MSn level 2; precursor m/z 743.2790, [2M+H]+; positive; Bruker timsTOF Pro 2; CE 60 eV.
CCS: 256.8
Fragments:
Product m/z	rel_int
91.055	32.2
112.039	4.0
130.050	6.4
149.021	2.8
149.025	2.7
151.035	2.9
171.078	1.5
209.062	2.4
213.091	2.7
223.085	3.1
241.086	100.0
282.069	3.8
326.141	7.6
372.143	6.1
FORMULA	C20H21NO6
GROUPS	carboxylic acid; amide; methoxy; benzene ring; morpholine
SMILES	COc1cc(C(=O)N2CCOC(C(=O)O)C2)ccc1OCc1ccccc1
NAME	4-[4-(benzyloxy)-3-methoxybenzoyl]morpholine-2-carboxylic acid
